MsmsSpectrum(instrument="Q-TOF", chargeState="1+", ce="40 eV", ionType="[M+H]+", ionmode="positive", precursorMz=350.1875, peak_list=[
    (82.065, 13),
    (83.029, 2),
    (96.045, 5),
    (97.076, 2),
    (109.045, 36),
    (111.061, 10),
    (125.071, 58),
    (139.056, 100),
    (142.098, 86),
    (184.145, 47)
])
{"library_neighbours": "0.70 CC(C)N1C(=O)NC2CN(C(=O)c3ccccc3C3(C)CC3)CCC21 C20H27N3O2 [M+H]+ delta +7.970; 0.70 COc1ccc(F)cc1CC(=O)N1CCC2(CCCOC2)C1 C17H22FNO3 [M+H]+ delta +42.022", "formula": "C18H24FN3O3", "fragments": "184.145 C9H18N3O+; 142.098 C6H12N3O+; 139.056 C8H8FO+; 125.071 C6H9N2O+; 111.061 C7H8F+; 109.045 C7H6F+; 96.045 C5H6NO+; 82.065 C5H8N+", "diagnostic_ions": "109.045 = fluorobenzyl", "smiles": "C(C(=O)N1CCC2C(C1)NC(=O)N2C(C)C)c1cc(F)ccc1OC"}
